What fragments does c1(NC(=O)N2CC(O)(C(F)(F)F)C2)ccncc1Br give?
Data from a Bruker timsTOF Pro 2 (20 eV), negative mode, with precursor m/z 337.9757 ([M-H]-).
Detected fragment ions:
120.026 39
140.032 100
207.001 19
Ion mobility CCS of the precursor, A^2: 176.2
